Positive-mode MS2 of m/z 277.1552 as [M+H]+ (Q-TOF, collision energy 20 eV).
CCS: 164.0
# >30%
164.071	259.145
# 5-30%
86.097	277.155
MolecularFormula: C15H20N2O3. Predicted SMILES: COc1cccc(C2(NC(=O)CCNC(C)=O)CC2)c1. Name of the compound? 3-acetamido-N-[1-(3-methoxyphenyl)cyclopropyl]propanamide.
